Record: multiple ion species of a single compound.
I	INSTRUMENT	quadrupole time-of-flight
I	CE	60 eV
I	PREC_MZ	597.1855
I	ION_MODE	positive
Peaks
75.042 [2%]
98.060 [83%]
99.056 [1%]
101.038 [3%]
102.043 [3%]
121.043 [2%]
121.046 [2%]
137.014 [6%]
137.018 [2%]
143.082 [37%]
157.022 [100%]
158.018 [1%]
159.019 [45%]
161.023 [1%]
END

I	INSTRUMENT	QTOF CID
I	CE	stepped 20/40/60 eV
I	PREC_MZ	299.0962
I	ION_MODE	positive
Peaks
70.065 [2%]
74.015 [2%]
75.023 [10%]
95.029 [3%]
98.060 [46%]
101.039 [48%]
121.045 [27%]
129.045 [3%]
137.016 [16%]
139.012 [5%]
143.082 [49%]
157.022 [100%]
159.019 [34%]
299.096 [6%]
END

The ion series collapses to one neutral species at 298.0891 from 597.1855 as [2M+H]+, 298.0889 from 299.0962 as [M+H]+.
- Identify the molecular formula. C14H16ClFN2O2
- Annotated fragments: from the [2M+H]+ precursor, 157.022 C8H7ClF+; 143.082 C6H11N2O2+; 98.060 C5H8NO+
- Suggested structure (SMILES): CC(NC(=O)C1CCCC(=O)N1)c1ccc(F)cc1Cl
